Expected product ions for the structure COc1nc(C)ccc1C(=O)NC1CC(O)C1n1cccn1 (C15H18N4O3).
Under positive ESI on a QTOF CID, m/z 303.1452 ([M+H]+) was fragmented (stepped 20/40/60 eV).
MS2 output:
# strong
150.056 [C8H8NO2+]
# medium
92.051 [C6H6N+] 120.045 [C7H6NO+] 303.146 [C15H19N4O3+]
# weak
94.066 [C6H8N+]
